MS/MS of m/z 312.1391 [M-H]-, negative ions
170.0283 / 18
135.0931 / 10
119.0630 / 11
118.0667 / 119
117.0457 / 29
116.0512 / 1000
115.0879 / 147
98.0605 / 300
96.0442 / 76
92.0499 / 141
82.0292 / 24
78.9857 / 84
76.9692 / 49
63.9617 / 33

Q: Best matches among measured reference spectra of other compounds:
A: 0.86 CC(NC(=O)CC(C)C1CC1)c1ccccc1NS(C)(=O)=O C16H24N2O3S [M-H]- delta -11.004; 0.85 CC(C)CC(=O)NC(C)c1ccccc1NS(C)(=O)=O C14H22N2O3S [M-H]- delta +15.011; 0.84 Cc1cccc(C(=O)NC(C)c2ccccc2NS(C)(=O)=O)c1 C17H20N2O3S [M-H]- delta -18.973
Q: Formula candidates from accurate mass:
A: C14H23N3O3S (+1.2 ppm), C12H25F2N3S2 (+1.9 ppm), C12H20FN7S (-6.8 ppm); 34 CHNOPSFCl formulas within 10 ppm
Q: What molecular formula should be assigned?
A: C14H23N3O3S
Q: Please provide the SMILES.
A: CC(N)CCC(=O)NC(C)c1ccccc1NS(C)(=O)=O
Q: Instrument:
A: Bruker timsTOF Pro 2
Q: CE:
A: 60 eV
Q: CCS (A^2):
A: 171.8
